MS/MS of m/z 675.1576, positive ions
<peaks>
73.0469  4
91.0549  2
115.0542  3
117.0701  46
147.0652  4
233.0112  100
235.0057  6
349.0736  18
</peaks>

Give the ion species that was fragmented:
[2M+Na]+
MolecularFormula:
C16H14N4O2S
Annotated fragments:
117.0701 C9H9+
Telltale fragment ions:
91.0549 = benzyl/tropylium
What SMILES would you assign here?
O=C(Cc1csc(-c2nnc[nH]2)n1)OCC=Cc1ccccc1
Instrument:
Bruker timsTOF Pro 2
CE:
60 eV
CCS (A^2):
240.7
